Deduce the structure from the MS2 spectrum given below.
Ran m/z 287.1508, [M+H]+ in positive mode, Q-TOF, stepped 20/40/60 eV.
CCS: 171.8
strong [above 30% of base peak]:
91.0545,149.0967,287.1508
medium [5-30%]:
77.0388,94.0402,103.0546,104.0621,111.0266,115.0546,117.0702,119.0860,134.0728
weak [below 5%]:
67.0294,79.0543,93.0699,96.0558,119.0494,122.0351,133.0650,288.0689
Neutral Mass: 286.1430
Fragments: 149.0967 C10H13O+, 134.0728 C7H8N3+, 119.0860 C9H11+, 94.0402 C4H4N3+, 91.0545 C7H7+
Formula: C15H18N4O2
Name: 3-amino-N-[2-(2-methoxy-5-methylphenyl)ethyl]pyrazine-2-carboxamide
Smiles: c1cnc(C(=O)NCCc2cc(C)ccc2OC)c(N)n1
